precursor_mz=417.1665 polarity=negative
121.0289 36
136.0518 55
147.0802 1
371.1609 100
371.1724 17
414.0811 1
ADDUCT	[M+HCOO]-
FORMULA	C20H24N2O5
SMILES	COc1ccc(CC(=O)NC2CCN(C(=O)c3ccoc3)CC2)cc1OC
INSTRUMENT	Bruker timsTOF Pro 2
COLLISION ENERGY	stepped 20/40/60 eV
CCS	201.1
